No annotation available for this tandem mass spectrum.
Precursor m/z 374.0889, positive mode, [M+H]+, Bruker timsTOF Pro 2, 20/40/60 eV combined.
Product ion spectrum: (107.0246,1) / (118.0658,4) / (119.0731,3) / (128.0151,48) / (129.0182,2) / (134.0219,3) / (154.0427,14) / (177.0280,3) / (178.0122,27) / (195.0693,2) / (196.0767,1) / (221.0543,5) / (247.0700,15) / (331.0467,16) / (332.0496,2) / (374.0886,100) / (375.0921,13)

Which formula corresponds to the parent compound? C16H15ClF3N3O2. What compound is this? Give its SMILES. Cc1noc(C(F)(F)F)c1C(=O)N1CCN(c2cccc(Cl)c2)CC1.
